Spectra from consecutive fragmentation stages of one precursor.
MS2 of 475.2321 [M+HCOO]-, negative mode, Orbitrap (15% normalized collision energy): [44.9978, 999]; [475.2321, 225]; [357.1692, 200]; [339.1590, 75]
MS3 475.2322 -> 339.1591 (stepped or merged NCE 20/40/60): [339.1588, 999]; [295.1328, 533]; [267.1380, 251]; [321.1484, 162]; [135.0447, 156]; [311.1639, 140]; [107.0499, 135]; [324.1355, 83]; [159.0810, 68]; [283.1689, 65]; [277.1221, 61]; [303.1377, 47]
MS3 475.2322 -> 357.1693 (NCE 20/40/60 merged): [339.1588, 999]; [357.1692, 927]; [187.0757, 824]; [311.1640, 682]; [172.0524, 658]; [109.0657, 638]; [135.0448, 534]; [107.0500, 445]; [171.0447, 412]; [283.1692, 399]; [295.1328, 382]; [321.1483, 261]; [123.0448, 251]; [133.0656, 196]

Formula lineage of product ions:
C26H35O8- -(C5H12O4)-> C21H23O4-
C26H35O8- -(C5H10O3)-> C21H25O5-
Give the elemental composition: C25H34O6. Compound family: Steroids and steroid derivatives / Hydroxysteroids. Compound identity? budesonide. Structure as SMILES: OCC(=O)C12OC(CCC)OC1CC1C3CCC4=CC(=O)C=CC4(C)C3C(O)CC12C.
